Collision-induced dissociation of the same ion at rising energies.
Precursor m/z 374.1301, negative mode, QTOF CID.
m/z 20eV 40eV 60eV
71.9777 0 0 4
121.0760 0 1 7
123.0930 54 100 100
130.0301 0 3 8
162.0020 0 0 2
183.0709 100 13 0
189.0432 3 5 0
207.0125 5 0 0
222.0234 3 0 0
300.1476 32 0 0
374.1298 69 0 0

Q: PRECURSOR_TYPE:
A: [M-H]-
Q: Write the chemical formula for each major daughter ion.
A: 183.0709 C7H11N4S-
Q: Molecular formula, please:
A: C17H21N5O3S
Q: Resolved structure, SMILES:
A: COC(=O)c1cccc(NC(=O)CSc2nnnn2C2CCCCC2)c1
